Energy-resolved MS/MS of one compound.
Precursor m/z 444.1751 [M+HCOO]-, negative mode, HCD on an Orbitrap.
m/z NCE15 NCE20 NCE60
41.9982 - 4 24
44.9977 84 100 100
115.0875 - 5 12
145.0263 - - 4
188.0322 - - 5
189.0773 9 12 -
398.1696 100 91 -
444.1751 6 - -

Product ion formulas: 398.1696 C19H23F3N3O3-; 115.0875 C5H11N2O-; 41.9982 CNO-. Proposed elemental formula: C19H24F3N3O3. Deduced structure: CC(C)N(CC(N)=O)C(=O)C1CCN(C(=O)c2ccc(C(F)(F)F)cc2)CC1.
